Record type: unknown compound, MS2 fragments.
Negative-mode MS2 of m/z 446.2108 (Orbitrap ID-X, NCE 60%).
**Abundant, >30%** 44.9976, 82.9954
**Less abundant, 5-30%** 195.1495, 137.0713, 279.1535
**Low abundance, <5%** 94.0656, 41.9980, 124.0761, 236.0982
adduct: [M+HCOO]-
neutral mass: 401.2137
formula: C22H31N3O2S
rdbe: 9
class: Piperidines / N-acylpiperidines
groups: amide, piperidine, thiophene
smiles: C1CC(CC(=O)NC(c2cccs2)C(C)C)CCN1C(=O)c1[nH]c(C)cc1C
name: 2-[1-(3,5-DIMETHYL-1H-PYRROLE-2-CARBONYL)PIPERIDIN-4-YL]-N-[2-METHYL-1-(THIOPHEN-2-YL)PROPYL]ACETAMIDE
